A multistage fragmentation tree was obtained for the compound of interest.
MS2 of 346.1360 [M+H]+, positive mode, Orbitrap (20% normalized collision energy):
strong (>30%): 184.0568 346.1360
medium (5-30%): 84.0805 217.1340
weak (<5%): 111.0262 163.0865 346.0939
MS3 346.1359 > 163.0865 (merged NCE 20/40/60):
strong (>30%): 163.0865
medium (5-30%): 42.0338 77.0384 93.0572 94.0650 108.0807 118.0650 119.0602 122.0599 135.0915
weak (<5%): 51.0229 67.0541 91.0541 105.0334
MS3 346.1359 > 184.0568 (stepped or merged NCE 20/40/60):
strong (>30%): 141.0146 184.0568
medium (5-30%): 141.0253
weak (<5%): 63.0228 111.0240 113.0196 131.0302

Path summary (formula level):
C18H18F2N3O2+ -(C9H7F2NO)-> C9H11N2O+
C18H18F2N3O2+ -(C9H10N2O)-> C9H8F2NO+
formula	C18H17F2N3O2
smiles	Cc1nn(CCNC(=O)c2c(F)cccc2F)c(C)c1-c1ccco1
